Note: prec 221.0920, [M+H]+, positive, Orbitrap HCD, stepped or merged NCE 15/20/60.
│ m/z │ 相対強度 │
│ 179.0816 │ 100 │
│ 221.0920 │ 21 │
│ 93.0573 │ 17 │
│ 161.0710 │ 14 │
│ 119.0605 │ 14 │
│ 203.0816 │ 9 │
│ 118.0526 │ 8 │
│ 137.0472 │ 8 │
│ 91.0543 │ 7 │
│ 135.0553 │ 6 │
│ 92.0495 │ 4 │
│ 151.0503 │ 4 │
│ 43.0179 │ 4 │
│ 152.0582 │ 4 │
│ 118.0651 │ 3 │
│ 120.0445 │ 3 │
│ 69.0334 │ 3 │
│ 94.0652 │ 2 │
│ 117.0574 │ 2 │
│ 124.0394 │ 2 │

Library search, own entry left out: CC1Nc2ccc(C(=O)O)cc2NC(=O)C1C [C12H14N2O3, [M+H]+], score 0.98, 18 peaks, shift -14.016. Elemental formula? C11H12N2O3. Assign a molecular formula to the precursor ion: C11H13N2O3+. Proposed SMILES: CC1CC(=O)Nc2cc(C(=O)O)ccc2N1.
